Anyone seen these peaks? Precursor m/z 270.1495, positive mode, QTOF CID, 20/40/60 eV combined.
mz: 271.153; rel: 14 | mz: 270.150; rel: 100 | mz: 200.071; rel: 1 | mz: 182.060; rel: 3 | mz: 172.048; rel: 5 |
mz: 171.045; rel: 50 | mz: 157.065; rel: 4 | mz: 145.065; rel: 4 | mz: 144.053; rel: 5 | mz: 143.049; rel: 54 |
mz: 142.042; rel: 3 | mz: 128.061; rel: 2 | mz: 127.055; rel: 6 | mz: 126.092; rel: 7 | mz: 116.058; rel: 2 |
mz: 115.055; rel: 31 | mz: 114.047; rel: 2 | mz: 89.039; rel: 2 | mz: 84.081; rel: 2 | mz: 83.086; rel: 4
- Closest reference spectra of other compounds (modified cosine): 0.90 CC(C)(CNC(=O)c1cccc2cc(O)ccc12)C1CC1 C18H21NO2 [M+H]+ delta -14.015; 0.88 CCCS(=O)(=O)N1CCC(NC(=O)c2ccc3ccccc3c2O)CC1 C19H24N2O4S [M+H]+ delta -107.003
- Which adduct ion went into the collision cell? [M+H]+
- Formulas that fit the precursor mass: C9H21ClFN5O (+1.3 ppm), C17H19NO2 (+2.4 ppm), C7H17F2N7O2 (+3.9 ppm), C10H24FN3S2 (+9.9 ppm); 16 CHNOPSFCl formulas within 10 ppm
- Give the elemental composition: C17H19NO2
- Fragment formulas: 171.045 C11H7O2+; 143.049 C10H7O+; 115.055 C9H7+
- Moieties: amide, phenol, benzene ring, pyrrolidine
- SMILES: CC1CCN(C(=O)c2cccc3cc(O)ccc23)C1C
